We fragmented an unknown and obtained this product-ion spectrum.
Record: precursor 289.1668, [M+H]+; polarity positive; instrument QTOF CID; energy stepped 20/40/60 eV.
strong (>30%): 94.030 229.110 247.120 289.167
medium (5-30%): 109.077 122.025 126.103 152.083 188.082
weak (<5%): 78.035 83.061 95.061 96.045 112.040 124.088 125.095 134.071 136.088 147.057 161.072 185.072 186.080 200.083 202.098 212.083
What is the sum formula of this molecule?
C15H20N4O2
Can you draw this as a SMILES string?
Cc1nn(C)c(C)c1NC(=O)c1cccc(OC(C)C)n1
Annotated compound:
6-(propan-2-yloxy)-N-(1,3,5-trimethyl-1H-pyrazol-4-yl)pyridine-2-carboxamide
